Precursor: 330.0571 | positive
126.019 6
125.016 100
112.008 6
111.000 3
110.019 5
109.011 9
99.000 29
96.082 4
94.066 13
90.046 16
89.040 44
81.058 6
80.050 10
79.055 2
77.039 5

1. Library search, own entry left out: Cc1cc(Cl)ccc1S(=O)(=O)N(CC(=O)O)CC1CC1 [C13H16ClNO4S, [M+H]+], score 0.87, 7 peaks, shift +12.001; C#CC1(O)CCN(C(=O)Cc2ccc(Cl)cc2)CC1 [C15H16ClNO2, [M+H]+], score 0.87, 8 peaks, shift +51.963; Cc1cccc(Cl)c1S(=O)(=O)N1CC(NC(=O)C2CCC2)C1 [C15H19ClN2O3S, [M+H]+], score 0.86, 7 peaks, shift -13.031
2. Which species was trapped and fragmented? [M+H]+
3. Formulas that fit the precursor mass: C14H16ClNO4S (+2.9 ppm), C13H11N7S2 (-5.8 ppm), C7H8ClF4N9 (-8.8 ppm); 84 CHNOPSFCl formulas within 10 ppm
4. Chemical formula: C14H16ClNO4S
5. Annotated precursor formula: C14H17ClNO4S+
6. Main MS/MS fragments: 125.016 C7H6Cl+, 109.011 C6H5S+, 94.066 C6H8N+, 89.040 C7H5+, 80.050 C5H6N+
7. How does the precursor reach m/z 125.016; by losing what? C7H11NO4S
8. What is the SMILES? Cc1cc(Cl)ccc1S(=O)(=O)N1CC2CC1(C(=O)O)C2C
9. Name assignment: rac-(1R,4S,5S)-2-(4-chloro-2-methylbenzenesulfonyl)-5-methyl-2-azabicyclo[2.1.1]hexane-1-carboxylic acid
10. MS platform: Bruker timsTOF Pro 2
11. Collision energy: 60 eV
12. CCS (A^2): 165.1
